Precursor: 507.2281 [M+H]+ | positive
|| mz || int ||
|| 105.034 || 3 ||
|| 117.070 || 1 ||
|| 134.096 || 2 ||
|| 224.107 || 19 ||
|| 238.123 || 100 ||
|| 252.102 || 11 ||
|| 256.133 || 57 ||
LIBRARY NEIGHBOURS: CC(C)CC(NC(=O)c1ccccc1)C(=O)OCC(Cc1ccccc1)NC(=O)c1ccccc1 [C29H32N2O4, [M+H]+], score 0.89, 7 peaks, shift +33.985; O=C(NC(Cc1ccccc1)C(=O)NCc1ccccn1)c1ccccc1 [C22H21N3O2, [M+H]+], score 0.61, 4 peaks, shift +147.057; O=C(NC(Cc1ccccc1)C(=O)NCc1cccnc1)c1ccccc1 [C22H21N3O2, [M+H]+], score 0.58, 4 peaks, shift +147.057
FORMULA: C32H30N2O4
FRAGMENTS: 256.133 C16H18NO2+; 238.123 C16H16NO+; 224.107 C15H14NO+
CLASS: Organic acids and derivatives / Carboxylic acids and derivatives
SMILES: C(=O)(NC(Cc1ccccc1)C(=O)OCC(Cc1ccccc1)NC(=O)c1ccccc1)c1ccccc1
NAME: Asperphenamate
REPORTED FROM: Penicillium spathulatum, Begonia nantoensis, Penicillium megasporum, Penicillium brevicompactum, among others
INSTRUMENT: Orbitrap ID-X
COLLISION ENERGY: NCE 20
